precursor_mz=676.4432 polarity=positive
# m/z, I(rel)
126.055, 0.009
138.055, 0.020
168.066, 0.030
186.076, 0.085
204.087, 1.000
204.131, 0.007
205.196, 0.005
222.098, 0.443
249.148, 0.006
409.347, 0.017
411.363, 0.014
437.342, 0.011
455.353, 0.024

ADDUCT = [M+H]+
FORMULA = C38H61NO9
RDBE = 9
CLASS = Prenol lipids / Terpene glycosides
NP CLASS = Terpenoids / Triterpenoids / Oleanane triterpenoids
SMILES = CC(=O)NC1C(OC2CCC3(C)C(CCC4(C)C3CC=C3C5CC(C)(C)CCC5(C(=O)O)C(O)CC34C)C2(C)C)OC(CO)C(O)C1O
MAIN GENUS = Tetrapleura
INSTRUMENT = Orbitrap ID-X
COLLISION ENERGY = 15% (normalized)
